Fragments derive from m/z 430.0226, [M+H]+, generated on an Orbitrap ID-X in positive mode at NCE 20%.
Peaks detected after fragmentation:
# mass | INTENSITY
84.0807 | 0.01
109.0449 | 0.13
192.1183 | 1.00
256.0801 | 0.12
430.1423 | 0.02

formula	C16H17BrFN3O3S
precursor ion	C16H18BrFN3O3S+
fragments	256.0801 C12H15FNO2S+; 109.0449 C7H6F+
groups	sulfonamide, benzene ring, piperidine, pyrimidine, aryl fluoride, aryl bromide
smiles	O=S(=O)(Cc1ccc(F)cc1)N1CCCC(Oc2ncc(Br)cn2)C1
